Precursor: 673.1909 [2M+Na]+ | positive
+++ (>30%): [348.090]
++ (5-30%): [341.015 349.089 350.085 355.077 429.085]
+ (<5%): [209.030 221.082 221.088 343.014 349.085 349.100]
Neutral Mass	325.0997
Formula	C16H15N5OS
Fragments	348.090 C16H15N5NaOS+
Smiles	CC(Sc1ncnc2[nH]cnc12)C(=O)N1CCc2ccccc21
Name	1-(2,3-dihydro-1H-indol-1-yl)-2-(9H-purin-6-ylsulfanyl)propan-1-one
Instrument	Bruker timsTOF Pro 2
Collision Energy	20/40/60 eV combined
Ccs	239.3
